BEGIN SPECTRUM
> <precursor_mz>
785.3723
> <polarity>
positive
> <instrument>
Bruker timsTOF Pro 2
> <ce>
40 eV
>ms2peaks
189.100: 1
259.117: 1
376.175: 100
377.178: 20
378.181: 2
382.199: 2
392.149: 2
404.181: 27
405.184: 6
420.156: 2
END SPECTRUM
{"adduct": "[2M+Na]+", "formula": "C19H23N7O2", "precursor_ion": "C38H46N14NaO4+", "smiles": "Cc1ccc(-c2nnn(Cc3nc(CC(=O)NC4CCCCC4)no3)n2)cc1"}
